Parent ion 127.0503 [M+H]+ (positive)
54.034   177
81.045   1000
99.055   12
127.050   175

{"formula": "C5H6N2O2", "smiles": "O=C(O)Cc1cnc[nH]1", "name": "4-imidazoleacetate", "reported_from": "Homo sapiens", "instrument": "Orbitrap ID-X", "collision_energy": "NCE 20/30/60 merged"}
